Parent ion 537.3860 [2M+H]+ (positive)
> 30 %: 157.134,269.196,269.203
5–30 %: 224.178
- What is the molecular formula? C13H24N4O2
- MS2 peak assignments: 269.196 C13H25N4O2+, 224.178 C12H22N3O+, 157.134 C8H17N2O+
- 2D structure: CC(C)CC(C)(NCc1nnc(C(C)C)o1)C(N)=O
- Identify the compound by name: 2,4-dimethyl-2-({[5-(propan-2-yl)-1,3,4-oxadiazol-2-yl]methyl}amino)pentanamide
- MS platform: Bruker timsTOF Pro 2
- Collision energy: 40 eV
